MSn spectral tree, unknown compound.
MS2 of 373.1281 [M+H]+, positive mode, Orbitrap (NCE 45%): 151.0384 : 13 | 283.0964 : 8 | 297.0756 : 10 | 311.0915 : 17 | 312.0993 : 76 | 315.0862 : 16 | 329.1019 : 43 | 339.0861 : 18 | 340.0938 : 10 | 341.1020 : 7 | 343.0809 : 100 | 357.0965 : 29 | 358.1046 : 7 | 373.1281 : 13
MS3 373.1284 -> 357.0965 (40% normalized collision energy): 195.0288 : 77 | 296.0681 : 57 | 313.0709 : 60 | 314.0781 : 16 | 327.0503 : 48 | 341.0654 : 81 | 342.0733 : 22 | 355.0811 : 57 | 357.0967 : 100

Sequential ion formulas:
C20H21O7+ -(CH4)-> C19H17O7+
Formula: C20H20O7. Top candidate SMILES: COc1ccc(-c2cc(=O)c3c(OC)c(OC)c(OC)cc3o2)cc1OC. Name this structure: Sinensetin. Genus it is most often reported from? Citrus.
